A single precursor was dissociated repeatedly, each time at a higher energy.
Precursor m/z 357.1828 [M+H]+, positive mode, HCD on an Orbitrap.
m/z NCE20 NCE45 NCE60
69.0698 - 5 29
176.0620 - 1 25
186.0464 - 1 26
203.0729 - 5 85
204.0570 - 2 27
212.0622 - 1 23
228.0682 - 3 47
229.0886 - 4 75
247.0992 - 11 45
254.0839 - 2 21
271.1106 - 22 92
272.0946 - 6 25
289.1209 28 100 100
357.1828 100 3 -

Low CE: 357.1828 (C18H22FN6O+) most intense. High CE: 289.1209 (C13H14FN6O+) most intense.
1. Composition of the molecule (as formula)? C18H21FN6O
2. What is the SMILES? OCCNc1nc(NC2CCCC2)nc2c1cnn2-c1ccc(F)cc1
